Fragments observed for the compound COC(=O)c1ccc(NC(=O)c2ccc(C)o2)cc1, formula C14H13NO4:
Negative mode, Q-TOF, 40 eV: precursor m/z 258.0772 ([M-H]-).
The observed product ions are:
strong (>30%): 81.035 [C5H5O-]
medium (5-30%): 120.022 [C7H4O2-] 135.034 [C7H5NO2-]
weak (<5%): 82.067 [C5H8N-]
